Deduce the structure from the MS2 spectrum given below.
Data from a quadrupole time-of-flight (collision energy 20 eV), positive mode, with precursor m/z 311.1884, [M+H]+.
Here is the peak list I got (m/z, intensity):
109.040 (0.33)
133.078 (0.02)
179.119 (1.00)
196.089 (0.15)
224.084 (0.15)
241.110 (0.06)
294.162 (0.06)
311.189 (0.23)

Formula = C15H23FN4O2
Smiles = CCC(CC)n1ncc(C(=O)N2CC(F)CC2C(N)=O)c1C
Name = (2S,4R)-4-fluoro-1-[5-methyl-1-(pentan-3-yl)-1H-pyrazole-4-carbonyl]pyrrolidine-2-carboxamide
